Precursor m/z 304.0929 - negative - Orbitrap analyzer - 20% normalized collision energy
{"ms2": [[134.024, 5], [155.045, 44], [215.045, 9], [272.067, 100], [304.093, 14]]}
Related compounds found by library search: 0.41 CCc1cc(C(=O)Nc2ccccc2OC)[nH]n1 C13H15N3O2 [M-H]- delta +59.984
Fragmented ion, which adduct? [M-H]-
Elemental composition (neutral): C14H15N3O5
Ion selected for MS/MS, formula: C14H14N3O5-
Which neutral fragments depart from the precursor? CH4O (methanol) to 272.067
Groups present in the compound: methoxy; carbamate; benzene ring; pyrimidine
Name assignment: methyl 3-[(1,3-dimethyl-2,6-dioxo-1,2,3,6-tetrahydro-4-pyrimidinyl)oxy]phenylcarbamate
Structure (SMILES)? COC(=O)Nc1cccc(Oc2cc(=O)n(C)c(=O)n2C)c1
